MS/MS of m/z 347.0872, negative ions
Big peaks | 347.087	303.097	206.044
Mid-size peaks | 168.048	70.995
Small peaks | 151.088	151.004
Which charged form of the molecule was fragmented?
[M-H]-
Q: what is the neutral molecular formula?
C17H17FN2O3S
Exercise: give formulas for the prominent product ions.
303.097 C16H16FN2OS-, 206.044 C11H9FNS-
Compute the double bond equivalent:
10
Give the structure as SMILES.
Cc1nc(Cc2ccc(F)cc2)sc1C(=O)N1CCCC1C(=O)O
Instrument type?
Bruker timsTOF Pro 2
Which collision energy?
20 eV
CCS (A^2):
189.9
